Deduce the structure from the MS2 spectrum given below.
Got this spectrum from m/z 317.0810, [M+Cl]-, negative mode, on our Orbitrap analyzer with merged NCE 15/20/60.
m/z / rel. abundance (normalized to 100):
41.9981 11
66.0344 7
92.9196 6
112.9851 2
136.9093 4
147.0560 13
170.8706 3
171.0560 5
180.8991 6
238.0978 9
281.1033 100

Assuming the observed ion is [M+Cl]-, M is 317.0810 - 34.9694 = 282.1116 Da.
14 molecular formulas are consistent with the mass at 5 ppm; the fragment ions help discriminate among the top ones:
C15H14N4O2 -0.3 ppm, 87%
C7H16ClFN8O -1.3 ppm, 87%
C12H18ClF3N2 +1.9 ppm, 66%
C10H14F4N4O +4.3 ppm, 77%
Rather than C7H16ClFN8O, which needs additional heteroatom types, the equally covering C15H14N4O2 is selected (-0.3 ppm, RDBE 11).
Given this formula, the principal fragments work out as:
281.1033 C15H13N4O2-, loss of hydrogen chloride (ClH)
238.0978 C14H12N3O-, loss of CH2ClNO
171.0560 C10H7N2O-, loss of C5H7ClN2O
147.0560 C8H7N2O-, loss of C7H7ClN2O
66.0344 C4H4N-, loss of C11H10ClN3O2
41.9981 CNO-, loss of C14H14ClN3O; cyanate
Interpreted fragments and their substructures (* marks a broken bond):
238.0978 *Nc1ccc2c(c1)C(=C(C)c1ccc[nH]1)C(=O)N2
171.0560 *Nc1ccc2c(c1)C(=C(*)C)C(=O)N2
147.0560 *NC(=O)C(*)=C(C)c1ccc[nH]1
66.0344 *c1ccc[nH]1
Output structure CC(=C1C(=O)Nc2ccc(NC(N)=O)cc21)c1ccc[nH]1, formula C15H14N4O2.
Into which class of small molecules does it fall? Indoles and derivatives / Indolines
